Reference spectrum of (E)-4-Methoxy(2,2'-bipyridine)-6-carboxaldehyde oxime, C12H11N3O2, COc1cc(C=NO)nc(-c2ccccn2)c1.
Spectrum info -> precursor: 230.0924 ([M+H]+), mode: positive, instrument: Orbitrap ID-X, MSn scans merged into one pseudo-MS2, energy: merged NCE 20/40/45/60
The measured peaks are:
'230.092': 1.00 "C12H12N3O2+"
'212.082': 0.39 "C12H10N3O+"
'186.079': 0.51 "C11H10N2O+"
'185.071': 0.17 "C11H9N2O+"
'169.063': 0.32 "C10H7N3+"
'157.076': 0.12 "C10H9N2+"
'155.060': 0.39 "C10H7N2+"
'130.065': 0.21
